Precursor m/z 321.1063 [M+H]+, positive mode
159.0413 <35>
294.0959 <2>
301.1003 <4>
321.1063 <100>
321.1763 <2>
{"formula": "C14H11F3N6", "fragments": "301.1003 C14H11F2N6+, 159.0413 C6H3N6+", "smiles": "FC(F)(F)c1cccc(CNc2cc(-n3cncn3)ncn2)c1", "instrument": "Orbitrap ID-X", "collision_energy": "20% (normalized)"}
